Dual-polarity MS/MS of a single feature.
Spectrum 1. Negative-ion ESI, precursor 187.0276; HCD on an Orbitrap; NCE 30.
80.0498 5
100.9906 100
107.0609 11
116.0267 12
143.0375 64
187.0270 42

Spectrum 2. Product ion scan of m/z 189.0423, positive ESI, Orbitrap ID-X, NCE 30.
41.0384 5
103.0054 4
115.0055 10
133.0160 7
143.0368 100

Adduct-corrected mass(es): 188.0349 from 187.0276 as [M-H]-; 188.0350 from 189.0423 as [M+H]+.
1. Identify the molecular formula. C7H9ClN2O2
2. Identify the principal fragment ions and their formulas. from the [M-H]- precursor, 143.0375 C6H8ClN2-; 107.0609 C6H7N2-; 100.9906 C3H2ClN2-
3. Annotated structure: CCC(C(=O)O)n1cc(Cl)cn1
